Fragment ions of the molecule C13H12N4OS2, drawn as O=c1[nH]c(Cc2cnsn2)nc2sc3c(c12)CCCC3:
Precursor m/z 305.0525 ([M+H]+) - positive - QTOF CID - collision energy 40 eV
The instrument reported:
99.002/15% "C3H3N2S+"
118.066/7%
126.013/9%
152.017/13%
152.053/8%
163.022/7%
177.049/7% "C9H9N2S+"
179.065/24% "C9H11N2S+"
180.049/79%
219.060/15% "C11H11N2OS+"
246.070/44%
260.031/7%
262.048/8%
287.043/7% "C13H11N4S2+"
288.026/27% "C13H10N3OS2+"
305.054/100% "C13H13N4OS2+"
